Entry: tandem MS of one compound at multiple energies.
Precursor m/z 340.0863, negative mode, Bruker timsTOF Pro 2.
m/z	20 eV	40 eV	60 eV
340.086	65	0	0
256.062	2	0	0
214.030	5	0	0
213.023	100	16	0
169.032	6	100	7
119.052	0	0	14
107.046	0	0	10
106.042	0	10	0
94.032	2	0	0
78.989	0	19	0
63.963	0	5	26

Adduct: [M-H]-
Fragments: 169.032 C8H9O2S-; 63.963 O2S-
Formula: C15H19NO6S
Smiles: Cc1ccc(C(=O)N2CCOC(CC(=O)O)C2)cc1S(C)(=O)=O
